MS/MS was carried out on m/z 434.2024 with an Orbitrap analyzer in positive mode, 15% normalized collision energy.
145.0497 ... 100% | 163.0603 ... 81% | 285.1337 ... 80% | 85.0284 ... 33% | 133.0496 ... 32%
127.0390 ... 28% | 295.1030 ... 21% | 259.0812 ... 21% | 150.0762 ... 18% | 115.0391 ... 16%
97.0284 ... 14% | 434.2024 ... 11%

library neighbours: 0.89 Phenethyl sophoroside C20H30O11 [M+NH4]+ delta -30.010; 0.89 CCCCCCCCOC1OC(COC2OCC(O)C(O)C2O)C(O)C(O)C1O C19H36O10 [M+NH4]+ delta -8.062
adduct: [M+NH4]+
neutral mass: 416.1682
candidate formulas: C22H31Cl2FO2 (+0.1 ppm), C19H19F3N8 (+0.2 ppm), C19H28O10 (+0.8 ppm), C18H26F2N4O3S (-1.9 ppm); 74 CHNOPSFCl formulas within 5 ppm
formula: C19H28O10
np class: Shikimates and Phenylpropanoids / Phenylethanoids (C6-C2)
smiles: OC1COC(OCC2OC(OCCc3ccccc3)C(O)C(O)C2O)C(O)C1O
name: 2-Phenylethyl beta-primeveroside
